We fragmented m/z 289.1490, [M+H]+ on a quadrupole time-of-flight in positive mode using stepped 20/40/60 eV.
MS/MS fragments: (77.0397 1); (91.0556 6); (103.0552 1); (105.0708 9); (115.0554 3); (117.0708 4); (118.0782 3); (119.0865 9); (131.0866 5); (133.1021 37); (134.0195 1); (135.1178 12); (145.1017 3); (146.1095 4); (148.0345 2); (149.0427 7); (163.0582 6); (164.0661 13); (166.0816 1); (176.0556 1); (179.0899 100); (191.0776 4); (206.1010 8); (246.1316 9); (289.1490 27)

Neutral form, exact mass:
288.1409
Give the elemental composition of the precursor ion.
C15H21N4S+
What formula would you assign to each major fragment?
179.0899 C11H15S+, 164.0661 C10H12S+, 163.0582 C10H11S+, 149.0427 C9H9S+, 135.1178 C10H15+, 133.1021 C10H13+, 131.0866 C10H11+, 119.0865 C9H11+
Suggest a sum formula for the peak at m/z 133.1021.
C10H13+
Determine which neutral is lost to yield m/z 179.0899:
C4H6N4
Which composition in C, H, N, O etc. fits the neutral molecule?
C15H20N4S
Compute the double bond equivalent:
8
Detected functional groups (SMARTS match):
thioether, benzene ring
Identify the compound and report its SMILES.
Cc1cc(C)c(C)c(SCc2nnnn2C2CC2)c1C
